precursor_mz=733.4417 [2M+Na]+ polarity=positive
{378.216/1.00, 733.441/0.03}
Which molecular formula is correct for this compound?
C21H29N3O2
Instrument:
Bruker timsTOF Pro 2
CE:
20/40/60 eV combined
Collision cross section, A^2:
277.6
